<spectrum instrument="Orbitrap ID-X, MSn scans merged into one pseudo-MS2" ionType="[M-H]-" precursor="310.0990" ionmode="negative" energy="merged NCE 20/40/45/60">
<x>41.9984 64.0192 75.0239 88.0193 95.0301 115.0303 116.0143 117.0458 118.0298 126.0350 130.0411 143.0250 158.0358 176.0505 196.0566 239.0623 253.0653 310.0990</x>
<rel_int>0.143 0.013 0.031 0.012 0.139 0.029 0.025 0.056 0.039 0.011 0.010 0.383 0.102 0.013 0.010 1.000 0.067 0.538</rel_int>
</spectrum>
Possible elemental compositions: C12H15ClFN7 (+0.4 ppm), C10H22N3O4PS (-1.9 ppm), C17H14FN3O2 (-2.3 ppm); 22 CHNOPSFCl formulas within 5 ppm. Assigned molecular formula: C17H14FN3O2. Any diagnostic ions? 41.9984 = cyanate. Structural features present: amide, benzene ring, aryl fluoride. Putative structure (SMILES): CCc1nnc(-c2ccc(NC(=O)c3ccc(F)cc3)cc2)o1.
